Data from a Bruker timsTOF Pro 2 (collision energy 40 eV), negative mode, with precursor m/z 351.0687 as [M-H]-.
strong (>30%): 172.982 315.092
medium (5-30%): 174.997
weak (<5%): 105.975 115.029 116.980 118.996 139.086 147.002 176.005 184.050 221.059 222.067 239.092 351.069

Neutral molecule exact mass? 352.0761
What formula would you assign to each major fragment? 315.092 C15H15N4O2S-; 174.997 C8H3N2OS-; 172.982 C8HN2OS-
Neutral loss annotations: ClH (hydrogen chloride) to 315.092
Which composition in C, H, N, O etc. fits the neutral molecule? C15H17ClN4O2S
Sum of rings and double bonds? 9
Deduced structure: CC(=O)NC1CCN(C(=O)c2c[nH]nc2-c2ccc(Cl)s2)CC1
